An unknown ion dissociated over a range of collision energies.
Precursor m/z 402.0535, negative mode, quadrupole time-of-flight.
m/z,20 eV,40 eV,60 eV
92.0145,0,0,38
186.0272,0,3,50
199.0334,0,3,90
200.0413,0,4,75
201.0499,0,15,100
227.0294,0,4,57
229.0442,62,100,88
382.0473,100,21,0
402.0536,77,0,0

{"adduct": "[M-H]-", "fragments": "382.0473 C19H10F2N3O2S-, 229.0442 C12H9N2OS-, 200.0413 C11H8N2S-, 199.0334 C11H7N2S-", "formula": "C19H12F3N3O2S", "smiles": "Cc1nc(-c2ccco2)nc2sc(C(=O)Nc3ccc(F)c(F)c3F)c(C)c12", "name": "2-(furan-2-yl)-4,5-dimethyl-N-(2,3,4-trifluorophenyl)thieno[2,3-d]pyrimidine-6-carboxamide"}
